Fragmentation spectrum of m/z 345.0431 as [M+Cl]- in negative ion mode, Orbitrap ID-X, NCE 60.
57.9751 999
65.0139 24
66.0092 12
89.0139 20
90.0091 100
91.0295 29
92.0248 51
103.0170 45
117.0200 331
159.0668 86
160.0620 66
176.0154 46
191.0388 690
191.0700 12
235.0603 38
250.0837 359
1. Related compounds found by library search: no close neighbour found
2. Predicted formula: C13H10N8S
3. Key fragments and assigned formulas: 159.0668 C8H7N4-, 117.0200 C5HN4-, 90.0091 C4N3-
4. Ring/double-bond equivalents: 13
5. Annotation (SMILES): Cn1c(Sc2ncc(C#N)c(N)n2)nnc1-c1ccncc1
